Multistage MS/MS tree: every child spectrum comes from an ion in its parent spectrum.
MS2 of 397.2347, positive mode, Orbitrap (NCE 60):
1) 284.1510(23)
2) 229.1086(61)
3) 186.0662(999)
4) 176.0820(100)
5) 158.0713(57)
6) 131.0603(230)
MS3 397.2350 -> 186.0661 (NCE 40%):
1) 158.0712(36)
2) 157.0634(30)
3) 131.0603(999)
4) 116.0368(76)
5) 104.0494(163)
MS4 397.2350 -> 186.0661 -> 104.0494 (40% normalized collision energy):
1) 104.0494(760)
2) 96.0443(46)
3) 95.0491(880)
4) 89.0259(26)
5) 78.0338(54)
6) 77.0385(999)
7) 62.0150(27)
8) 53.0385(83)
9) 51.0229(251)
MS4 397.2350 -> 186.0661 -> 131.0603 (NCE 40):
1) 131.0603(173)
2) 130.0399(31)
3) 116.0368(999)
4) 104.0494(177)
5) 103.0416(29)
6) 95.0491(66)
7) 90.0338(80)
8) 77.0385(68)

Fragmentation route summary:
C21H29N6O2+ -(C11H21N3O)-> C10H8N3O+ -(C2HNO)-> C8H7N2+
{"adduct": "[M+H]+", "formula": "C21H28N6O2", "smiles": "CNc1ncnc2cc(C(=O)N3CCN(CC(=O)N4CCCCC4)CC3)ccc12"}
